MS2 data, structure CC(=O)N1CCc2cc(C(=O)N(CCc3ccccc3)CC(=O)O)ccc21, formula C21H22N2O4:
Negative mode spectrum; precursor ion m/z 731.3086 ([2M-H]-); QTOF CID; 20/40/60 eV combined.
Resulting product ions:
91.0548 3
160.0764 6
215.0822 4
217.0986 21
229.0978 6
261.0889 5
319.1443 4
365.1503 100
CCS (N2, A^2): 266.1
